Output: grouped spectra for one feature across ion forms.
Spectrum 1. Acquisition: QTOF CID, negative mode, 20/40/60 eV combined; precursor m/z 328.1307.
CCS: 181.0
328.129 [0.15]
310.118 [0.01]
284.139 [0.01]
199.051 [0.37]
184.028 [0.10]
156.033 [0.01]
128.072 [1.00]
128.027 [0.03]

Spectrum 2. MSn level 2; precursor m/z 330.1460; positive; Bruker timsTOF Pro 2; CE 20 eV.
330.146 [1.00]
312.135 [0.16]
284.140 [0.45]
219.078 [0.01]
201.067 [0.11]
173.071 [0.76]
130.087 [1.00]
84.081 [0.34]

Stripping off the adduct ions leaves 329.1380 from 328.1307 as [M-H]-; 329.1387 from 330.1460 as [M+H]+.
Formula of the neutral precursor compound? C17H19N3O4
Q: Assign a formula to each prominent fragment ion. from the [M+H]+ precursor, 312.135 C17H18N3O3+, 284.140 C16H18N3O2+, 173.071 C10H9N2O+, 130.087 C6H12NO2+, 84.081 C5H10N+
Q: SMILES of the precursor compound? Cn1nc(CC(=O)N2CCCCC2C(=O)O)c2ccccc2c1=O
